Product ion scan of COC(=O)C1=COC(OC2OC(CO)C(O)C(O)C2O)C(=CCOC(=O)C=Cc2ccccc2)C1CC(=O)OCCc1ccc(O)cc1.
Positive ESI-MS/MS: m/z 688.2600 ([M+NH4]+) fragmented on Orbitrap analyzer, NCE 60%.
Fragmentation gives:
91.0540 ... 11 "C7H7+"
93.0696 ... 15 "C7H9+"
95.0489 ... 10 "C6H7O+"
103.0539 ... 37 "C8H7+"
121.0646 ... 100 "C8H9O+"
131.0489 ... 32 "C9H7O+"
181.0496 ... 4 "C9H9O4+"
